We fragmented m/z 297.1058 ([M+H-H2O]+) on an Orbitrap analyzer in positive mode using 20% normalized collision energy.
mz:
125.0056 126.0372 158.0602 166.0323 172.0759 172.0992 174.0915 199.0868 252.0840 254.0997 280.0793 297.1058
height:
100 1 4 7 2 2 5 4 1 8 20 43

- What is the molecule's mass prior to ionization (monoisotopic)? 314.1089
- Report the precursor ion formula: C17H17N2OS+
- Assign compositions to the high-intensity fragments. 280.0793 C17H14NOS+; 174.0915 C11H12NO+; 166.0323 C8H8NOS+; 158.0602 C10H8NO+; 125.0056 C6H5OS+
- Annotation, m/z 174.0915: C11H12NO+
- Which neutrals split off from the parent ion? H3N (ammonia) to 280.0793
- Deduce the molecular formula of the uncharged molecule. C17H18N2O2S
- Unsaturation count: 10
- Substructure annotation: amide; alcohol; benzene ring; indole; thiophene
- Which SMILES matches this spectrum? Cc1csc(C(=O)NCC(O)c2cn(C)c3ccccc23)c1
